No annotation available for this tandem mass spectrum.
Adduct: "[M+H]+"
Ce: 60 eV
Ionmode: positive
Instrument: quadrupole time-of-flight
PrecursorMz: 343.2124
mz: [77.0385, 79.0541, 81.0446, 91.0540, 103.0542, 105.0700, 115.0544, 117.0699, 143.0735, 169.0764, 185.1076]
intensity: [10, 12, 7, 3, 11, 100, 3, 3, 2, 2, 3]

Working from [M+H]+: M = 343.2124 - 1.0073 = 342.2051 Da.
Accurate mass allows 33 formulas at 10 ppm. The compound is C19H26N4O2 (-1.3 ppm, 9 rings plus double bonds).
Breaking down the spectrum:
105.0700 C8H9+, loss of C11H18N4O2
103.0542 C8H7+, loss of C11H20N4O2
81.0446 C4H5N2+, loss of C15H22N2O2
79.0541 C6H7+, loss of C13H20N4O2
77.0385 C6H5+, loss of C13H22N4O2; phenyl
Pretty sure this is NC(=O)CC1(O)CCCN(Cc2ccn(CCc3ccccc3)n2)C1 - formula checks out as C19H26N4O2.
Any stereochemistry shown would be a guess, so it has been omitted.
